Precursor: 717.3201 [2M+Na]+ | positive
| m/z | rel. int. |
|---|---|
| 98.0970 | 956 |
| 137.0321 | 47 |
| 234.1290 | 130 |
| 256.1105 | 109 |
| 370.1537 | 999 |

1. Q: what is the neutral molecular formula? C18H22FN3O3
2. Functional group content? amide; methoxy; benzene ring; aryl fluoride
3. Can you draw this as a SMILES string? COCc1nc(C2CCCCCN2C(=O)Cc2cccc(F)c2)no1
4. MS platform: Bruker timsTOF Pro 2
5. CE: 60 eV
6. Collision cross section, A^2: 251.3
